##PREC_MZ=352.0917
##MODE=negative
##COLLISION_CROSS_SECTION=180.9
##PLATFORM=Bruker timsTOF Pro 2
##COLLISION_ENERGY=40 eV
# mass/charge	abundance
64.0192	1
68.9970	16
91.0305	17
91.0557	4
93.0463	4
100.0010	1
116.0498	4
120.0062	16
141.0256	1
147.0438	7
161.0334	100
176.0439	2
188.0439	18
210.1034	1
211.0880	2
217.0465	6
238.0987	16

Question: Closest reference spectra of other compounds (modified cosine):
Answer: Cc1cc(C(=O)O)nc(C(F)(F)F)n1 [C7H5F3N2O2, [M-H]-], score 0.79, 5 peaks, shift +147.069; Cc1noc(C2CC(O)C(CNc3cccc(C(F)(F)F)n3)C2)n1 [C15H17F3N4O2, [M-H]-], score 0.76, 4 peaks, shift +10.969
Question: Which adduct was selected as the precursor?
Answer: [M-H]-
Question: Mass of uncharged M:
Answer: 353.0987
Question: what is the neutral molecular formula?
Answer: C16H14F3N3O3
Question: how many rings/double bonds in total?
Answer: 10
Question: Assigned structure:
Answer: Cc1cc(C(=O)NC(Cc2ccccc2)C(=O)O)nc(C(F)(F)F)n1
Question: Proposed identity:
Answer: (2R)-2-{[6-methyl-2-(trifluoromethyl)pyrimidin-4-yl]formamido}-3-phenylpropanoic acid
